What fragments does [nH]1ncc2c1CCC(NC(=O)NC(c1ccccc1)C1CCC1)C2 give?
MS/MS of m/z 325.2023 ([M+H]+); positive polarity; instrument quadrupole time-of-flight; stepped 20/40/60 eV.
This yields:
mz,intensity
91.0551,100
325.2032,39
121.0772,38
145.1025,28
181.1097,21
138.1038,18
164.0831,6
94.0660,4
